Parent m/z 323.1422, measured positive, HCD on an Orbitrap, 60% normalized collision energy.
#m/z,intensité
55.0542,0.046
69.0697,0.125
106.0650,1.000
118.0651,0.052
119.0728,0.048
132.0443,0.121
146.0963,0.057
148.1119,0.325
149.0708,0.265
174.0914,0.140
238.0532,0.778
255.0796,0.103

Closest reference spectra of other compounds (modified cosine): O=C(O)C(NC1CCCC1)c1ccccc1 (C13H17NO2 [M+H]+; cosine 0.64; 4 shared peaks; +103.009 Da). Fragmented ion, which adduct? [M+H]+. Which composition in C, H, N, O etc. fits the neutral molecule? C16H22N2O3S. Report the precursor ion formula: C16H23N2O3S+. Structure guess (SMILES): O=C(NC1CCCC1)c1ccc(N2CCCCS2(=O)=O)cc1. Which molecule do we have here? N-cyclopentyl-4-(1,1-dioxido-1,2-thiazinan-2-yl)benzamide.
